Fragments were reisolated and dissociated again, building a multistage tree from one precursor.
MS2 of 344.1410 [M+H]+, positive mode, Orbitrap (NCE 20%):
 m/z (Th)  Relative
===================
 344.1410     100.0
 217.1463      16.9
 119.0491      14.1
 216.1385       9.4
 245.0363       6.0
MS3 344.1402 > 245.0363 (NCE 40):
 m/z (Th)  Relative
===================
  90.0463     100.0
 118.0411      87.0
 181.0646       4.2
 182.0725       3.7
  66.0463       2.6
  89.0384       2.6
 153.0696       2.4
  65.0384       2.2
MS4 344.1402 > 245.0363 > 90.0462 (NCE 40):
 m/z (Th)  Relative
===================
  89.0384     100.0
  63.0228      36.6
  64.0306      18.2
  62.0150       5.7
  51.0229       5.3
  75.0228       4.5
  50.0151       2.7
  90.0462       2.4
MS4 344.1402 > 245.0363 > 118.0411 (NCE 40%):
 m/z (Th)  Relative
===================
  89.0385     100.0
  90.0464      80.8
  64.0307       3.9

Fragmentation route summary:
C20H23ClNO2+ -(C6H13N)-> C14H10ClO2+ -(C7H4ClO2)-> C7H6+
C20H23ClNO2+ -(C6H13N)-> C14H10ClO2+ -(C6H4ClO)-> C8H6O+
Suggest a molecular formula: C20H22ClNO2. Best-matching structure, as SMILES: CC1CCCCN1C(=O)c1cccc(COc2ccccc2Cl)c1.
